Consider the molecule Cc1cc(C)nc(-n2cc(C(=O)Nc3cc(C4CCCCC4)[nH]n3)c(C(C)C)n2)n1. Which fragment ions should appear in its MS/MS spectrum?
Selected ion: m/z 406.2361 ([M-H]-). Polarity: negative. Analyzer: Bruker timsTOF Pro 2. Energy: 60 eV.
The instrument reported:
strong (>30%): 122.072 190.099
medium (5-30%): 146.072 147.043 164.119 189.114 270.174
weak (<5%): 147.069 188.083 215.130
Ion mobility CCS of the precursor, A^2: 222.0
